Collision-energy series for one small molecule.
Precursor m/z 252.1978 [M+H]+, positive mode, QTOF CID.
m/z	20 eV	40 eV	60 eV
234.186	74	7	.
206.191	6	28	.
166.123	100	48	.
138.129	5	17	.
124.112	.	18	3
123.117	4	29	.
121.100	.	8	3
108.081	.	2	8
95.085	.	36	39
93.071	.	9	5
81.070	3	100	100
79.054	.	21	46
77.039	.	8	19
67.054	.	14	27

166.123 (C10H16NO+) rules the low-energy spectrum, and 81.070 (C6H9+) rules the high-energy one.
{"formula": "C15H25NO2", "name": "1-{8-azaspiro[4.5]decan-8-yl}-2-cyclopropyl-2-hydroxypropan-1-one", "smiles": "CC(O)(C(=O)N1CCC2(CCCC2)CC1)C1CC1"}
